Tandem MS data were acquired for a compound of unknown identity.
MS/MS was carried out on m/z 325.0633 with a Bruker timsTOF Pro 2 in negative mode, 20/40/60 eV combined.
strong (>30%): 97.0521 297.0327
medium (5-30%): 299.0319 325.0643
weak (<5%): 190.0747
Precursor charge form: [M-H]-. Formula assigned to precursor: C14H15Cl2N4O-. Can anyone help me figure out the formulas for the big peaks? 297.0327 C12H11Cl2N4O-, 97.0521 C3H5N4-. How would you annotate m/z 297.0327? C12H11Cl2N4O-. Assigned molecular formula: C14H16Cl2N4O. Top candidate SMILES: CCn1cnnc1CNC(=O)CCc1cccc(Cl)c1Cl.
